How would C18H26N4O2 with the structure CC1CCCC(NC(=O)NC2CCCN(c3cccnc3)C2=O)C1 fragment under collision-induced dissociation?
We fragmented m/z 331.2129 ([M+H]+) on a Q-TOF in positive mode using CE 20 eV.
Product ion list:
strong (>30%): 192.1138 331.2139
medium (5-30%): 164.1192 218.0936
weak (<5%): 147.0927 174.1033
Ion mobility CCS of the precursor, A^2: 188.6
